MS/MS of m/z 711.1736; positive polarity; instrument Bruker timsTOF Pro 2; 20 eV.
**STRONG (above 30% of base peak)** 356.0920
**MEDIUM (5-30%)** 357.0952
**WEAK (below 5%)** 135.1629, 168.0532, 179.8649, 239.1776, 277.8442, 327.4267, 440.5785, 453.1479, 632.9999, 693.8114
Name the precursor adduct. [2M+H]+. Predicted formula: C17H14ClN5O2. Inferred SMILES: C(=O)(Nc1ccc(-c2n[nH]c(C)n2)c(Cl)c1)c1cccc(C(N)=O)c1. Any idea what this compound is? N1-[3-chloro-4-(5-methyl-1H-1,2,4-triazol-3-yl)phenyl]benzene-1,3-dicarboxamide.
